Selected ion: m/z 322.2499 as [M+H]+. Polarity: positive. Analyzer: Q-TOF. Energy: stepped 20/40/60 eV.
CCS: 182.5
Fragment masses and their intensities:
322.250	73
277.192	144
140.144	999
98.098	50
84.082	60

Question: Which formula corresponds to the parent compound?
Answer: C18H31N3O2
Question: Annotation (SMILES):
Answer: CCCCN1CCCCC1C(=O)NCC(c1ccco1)N(C)C
